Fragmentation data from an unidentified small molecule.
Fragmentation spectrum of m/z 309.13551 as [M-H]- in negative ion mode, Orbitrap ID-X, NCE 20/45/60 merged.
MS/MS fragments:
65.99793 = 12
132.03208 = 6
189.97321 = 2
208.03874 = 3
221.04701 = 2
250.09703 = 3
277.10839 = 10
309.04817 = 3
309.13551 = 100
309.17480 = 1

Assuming [M-H]-, subtracting the adduct gives 309.13551 + 1.0073 = 310.1428 Da for the neutral.
At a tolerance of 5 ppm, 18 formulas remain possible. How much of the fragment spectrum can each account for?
C17H18N4O2 -0.6 ppm, 95%
C8H20FN8O2P -1.0 ppm, 88%
C9H22N6O4S +1.5 ppm, 78%
C9H20ClFN8O -1.5 ppm, 88%
C14H19FN4O3 -4.3 ppm, 80%
C17H18N4O2 is favoured by the fragmentation data (-0.6 ppm; RDBE 11).
Product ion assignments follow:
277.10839 C16H13N4O-, loss of methanol (CH4O)
65.99793 C3NO-, loss of C14H17N3O
Each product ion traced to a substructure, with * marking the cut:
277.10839 *C(=O)C(C#N)c1nc2ccccc2nc1N1CCCCC1
65.99793 *C(=O)C(*)C#N
Assigned: methyl cyano[3-(1-piperidinyl)-2-quinoxalinyl]acetate / C17H18N4O2 / COC(=O)C(C#N)c1nc2ccccc2nc1N1CCCCC1
